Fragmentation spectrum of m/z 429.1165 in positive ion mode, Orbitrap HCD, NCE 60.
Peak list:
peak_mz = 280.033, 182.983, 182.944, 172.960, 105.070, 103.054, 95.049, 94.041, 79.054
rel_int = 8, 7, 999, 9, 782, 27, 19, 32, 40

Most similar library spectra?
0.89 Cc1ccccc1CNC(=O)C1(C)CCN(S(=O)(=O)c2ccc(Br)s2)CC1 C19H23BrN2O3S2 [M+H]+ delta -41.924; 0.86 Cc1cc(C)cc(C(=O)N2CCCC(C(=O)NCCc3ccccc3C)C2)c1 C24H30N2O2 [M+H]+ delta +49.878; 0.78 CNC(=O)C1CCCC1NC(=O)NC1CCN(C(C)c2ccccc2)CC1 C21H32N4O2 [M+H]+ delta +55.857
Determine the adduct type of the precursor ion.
[M+H]+
Composition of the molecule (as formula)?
C22H25BrN2O2
Give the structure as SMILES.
Cc1ccccc1CNC(=O)C1(C)CCCN(C(=O)c2ccccc2Br)C1
What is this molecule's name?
1-(2-bromobenzoyl)-3-methyl-N-[(2-methylphenyl)methyl]piperidine-3-carboxamide
